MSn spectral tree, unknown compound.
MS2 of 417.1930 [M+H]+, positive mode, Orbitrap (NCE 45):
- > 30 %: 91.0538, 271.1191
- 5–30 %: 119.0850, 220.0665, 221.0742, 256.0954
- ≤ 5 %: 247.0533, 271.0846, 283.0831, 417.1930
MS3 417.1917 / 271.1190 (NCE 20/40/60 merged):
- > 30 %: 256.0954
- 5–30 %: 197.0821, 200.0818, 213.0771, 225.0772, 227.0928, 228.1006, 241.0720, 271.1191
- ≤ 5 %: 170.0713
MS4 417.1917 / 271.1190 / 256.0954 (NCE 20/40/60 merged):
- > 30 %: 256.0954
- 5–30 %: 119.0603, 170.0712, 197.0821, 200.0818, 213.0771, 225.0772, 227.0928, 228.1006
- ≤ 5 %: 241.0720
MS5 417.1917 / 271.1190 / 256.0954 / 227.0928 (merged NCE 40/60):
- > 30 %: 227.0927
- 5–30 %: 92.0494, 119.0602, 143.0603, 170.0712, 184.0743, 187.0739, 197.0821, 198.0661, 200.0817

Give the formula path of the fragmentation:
C24H25N4O3+, minus C10H10O gives C14H15N4O2+, minus CH3 gives C13H12N4O2+, minus CHO gives C12H11N4O+
1. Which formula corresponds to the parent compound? C24H24N4O3
2. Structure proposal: CCC(C(=O)Nc1cc(-c2cn3nc(OC)ccc3n2)ccc1OC)c1ccccc1
